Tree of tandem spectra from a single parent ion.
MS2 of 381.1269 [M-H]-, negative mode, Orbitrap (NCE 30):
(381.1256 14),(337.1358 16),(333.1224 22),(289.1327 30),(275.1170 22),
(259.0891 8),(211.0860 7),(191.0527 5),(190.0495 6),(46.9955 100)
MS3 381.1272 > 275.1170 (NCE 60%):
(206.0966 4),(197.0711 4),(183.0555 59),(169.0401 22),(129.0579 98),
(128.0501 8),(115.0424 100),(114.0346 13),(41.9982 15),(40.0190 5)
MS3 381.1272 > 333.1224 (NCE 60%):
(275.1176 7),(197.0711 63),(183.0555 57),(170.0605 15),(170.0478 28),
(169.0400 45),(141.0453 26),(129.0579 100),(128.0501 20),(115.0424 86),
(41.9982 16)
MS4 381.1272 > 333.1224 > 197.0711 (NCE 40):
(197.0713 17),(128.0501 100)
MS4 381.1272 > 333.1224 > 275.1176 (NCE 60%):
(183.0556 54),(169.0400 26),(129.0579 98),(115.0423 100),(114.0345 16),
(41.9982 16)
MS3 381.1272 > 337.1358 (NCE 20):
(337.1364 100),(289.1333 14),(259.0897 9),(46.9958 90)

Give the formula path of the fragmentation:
C21H21N2O3S- -(C3H6O2S)-> C18H15N2O-
C21H21N2O3S- -(CH4S)-> C20H17N2O3- -(C8H8O2)-> C12H9N2O-
C21H21N2O3S- -(CH4S)-> C20H17N2O3- -(C2H2O2)-> C18H15N2O-
C21H21N2O3S- -(CO2)-> C20H21N2OS-
Formula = C21H22N2O3S
Smiles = CSCCC(NC(=O)c1ccc2ccn(Cc3ccccc3)c2c1)C(=O)O
